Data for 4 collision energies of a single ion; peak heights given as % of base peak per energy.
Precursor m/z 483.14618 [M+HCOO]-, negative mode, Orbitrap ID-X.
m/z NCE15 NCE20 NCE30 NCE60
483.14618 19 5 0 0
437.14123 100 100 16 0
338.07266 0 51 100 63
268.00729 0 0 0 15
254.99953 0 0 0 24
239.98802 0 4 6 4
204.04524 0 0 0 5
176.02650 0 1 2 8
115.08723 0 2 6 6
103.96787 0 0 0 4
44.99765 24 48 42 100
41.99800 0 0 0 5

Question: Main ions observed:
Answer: 437.14123 C20H26ClN4O3S-, 338.07266 C15H17ClN3O2S-, 254.99953 C10H8ClN2O2S-
Question: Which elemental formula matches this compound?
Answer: C20H27ClN4O3S
Question: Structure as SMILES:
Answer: c1(Cl)ccc(C2=C(C)C(N3CCC(NC(=O)NC(C)(C)C)CC3)=NS2(=O)=O)cc1
Question: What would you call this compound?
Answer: 1-{1-[5-(4-CHLOROPHENYL)-4-METHYL-1,1-DIOXIDO-3-ISOTHIAZOLYL]-4-PIPERIDINYL}-3-(2-METHYL-2-PROPANYL)UREA
